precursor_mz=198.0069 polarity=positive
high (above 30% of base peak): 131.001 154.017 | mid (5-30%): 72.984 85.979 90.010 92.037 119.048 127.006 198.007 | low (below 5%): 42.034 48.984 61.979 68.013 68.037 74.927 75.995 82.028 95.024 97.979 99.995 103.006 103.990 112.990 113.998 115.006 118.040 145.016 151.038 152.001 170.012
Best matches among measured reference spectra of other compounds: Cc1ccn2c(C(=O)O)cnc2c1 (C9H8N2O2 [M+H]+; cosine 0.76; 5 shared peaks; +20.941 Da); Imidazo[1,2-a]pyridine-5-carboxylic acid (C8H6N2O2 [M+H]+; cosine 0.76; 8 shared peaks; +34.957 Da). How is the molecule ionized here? [M+H]+. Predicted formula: C7H4ClN3O2. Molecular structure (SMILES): O=C(O)c1cnc2ncc(Cl)cn12. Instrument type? Orbitrap ID-X. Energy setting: NCE 60%.
